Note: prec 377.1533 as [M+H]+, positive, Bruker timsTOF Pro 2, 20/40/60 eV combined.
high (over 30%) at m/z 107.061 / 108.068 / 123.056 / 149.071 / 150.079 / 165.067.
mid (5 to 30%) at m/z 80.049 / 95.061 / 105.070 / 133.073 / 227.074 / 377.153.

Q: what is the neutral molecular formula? C19H24N2O4S. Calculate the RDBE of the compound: 9. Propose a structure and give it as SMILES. COc1cc(C)c(C(C)C)cc1S(=O)(=O)Nc1ccc(NC(C)=O)cc1. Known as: N-{4-[2-methoxy-4-methyl-5-(propan-2-yl)benzenesulfonamido]phenyl}acetamide.
